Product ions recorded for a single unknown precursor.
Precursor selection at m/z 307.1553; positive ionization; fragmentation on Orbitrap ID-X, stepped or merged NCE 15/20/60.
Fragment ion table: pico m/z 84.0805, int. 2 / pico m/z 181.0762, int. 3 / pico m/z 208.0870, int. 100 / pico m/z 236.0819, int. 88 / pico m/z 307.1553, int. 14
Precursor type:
[M+H]+
Determine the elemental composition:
C18H18N4O
Candidate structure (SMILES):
O=C(Cn1c(-c2ccccn2)nc2ccccc21)N1CCCC1
